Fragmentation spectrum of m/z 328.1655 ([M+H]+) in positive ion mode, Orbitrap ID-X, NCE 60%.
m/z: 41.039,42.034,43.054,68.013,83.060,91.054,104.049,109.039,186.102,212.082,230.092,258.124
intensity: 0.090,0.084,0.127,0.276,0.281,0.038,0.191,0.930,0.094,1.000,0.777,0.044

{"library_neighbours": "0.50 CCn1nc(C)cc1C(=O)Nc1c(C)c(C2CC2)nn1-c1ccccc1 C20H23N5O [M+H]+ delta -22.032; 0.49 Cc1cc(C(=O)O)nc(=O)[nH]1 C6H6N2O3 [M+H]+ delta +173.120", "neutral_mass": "327.1583", "formula": "C18H21N3O3", "precursor_ion": "C18H22N3O3+", "fragments": "230.092 C12H12N3O2+; 212.082 C12H10N3O+; 68.013 C3H2NO+", "smiles": "CCOC(=O)c1c(C)nc(-c2ccccc2)nc1NC(=O)C(C)C"}
